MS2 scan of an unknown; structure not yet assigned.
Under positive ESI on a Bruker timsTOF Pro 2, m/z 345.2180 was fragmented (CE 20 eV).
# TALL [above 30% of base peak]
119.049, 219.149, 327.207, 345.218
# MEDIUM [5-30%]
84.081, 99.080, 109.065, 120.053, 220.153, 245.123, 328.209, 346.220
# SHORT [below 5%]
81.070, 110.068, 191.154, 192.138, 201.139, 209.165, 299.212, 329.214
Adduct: [M+H]+
Annotated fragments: 327.207 C20H27N2O2+; 219.149 C13H19N2O+; 119.049 C8H7O+; 109.065 C7H9O+; 84.081 C5H10N+
Any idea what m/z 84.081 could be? C5H10N+
Provide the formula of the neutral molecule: C20H28N2O3
How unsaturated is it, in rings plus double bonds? 8
Write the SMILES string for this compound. Cc1ccccc1C(=O)NC1CCN(C(=O)C2(O)CCCCC2)CC1
Which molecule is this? N-[1-(1-hydroxycyclohexanecarbonyl)piperidin-4-yl]-2-methylbenzamide
